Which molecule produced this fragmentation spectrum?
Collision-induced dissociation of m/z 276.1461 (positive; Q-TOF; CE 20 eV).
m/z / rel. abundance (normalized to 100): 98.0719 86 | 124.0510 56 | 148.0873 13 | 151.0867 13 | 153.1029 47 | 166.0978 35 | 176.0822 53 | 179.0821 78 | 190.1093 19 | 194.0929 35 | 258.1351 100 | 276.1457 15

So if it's [M+H]+, the molecule itself is 276.1461 - 1.0073 = 275.1388 Da.
10 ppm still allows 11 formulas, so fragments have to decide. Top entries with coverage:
C10H18FN5O3 -2.0 ppm, 19%
C13H17N5O2 +2.2 ppm, 75%
C11H22N3O3P -3.8 ppm, 43%
C13H25NOS2 +3.9 ppm, 19%
C8H18ClN9 +5.3 ppm, 27%
The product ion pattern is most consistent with C13H17N5O2 (mass error +2.2 ppm, RDBE 8).
Consistent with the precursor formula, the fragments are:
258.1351 C13H16N5O+, loss of water (H2O)
179.0821 C9H11N2O2+, loss of C4H7N3
176.0822 C9H10N3O+, loss of C4H8N2O
124.0510 C5H6N3O+, loss of C8H12N2O
98.0719 C4H8N3+, loss of C9H10N2O2
The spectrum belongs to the C13H17N5O2 compound Cc1cc(NC(=O)C2CCOC2c2cnn(C)c2)[nH]n1.
Isomeric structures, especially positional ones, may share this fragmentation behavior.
